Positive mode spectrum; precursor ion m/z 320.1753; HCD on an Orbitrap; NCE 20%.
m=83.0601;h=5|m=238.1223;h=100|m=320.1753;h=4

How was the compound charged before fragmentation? [M+H]+
Candidate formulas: C12H25N5O3S (+0.7 ppm), C20H21N3O (-1.4 ppm), C15H21F4N3 (+2.7 ppm), C14H26ClF4N (-3.0 ppm), C9H23F2N5O5 (+4.1 ppm); 10 CHNOPSFCl formulas within 5 ppm
Elemental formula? C20H21N3O
Assign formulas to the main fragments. 238.1223 C16H16NO+, 83.0601 C4H7N2+
Name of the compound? Imidafenacin
Give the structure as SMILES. Cc1nccn1CCC(C(N)=O)(c1ccccc1)c1ccccc1
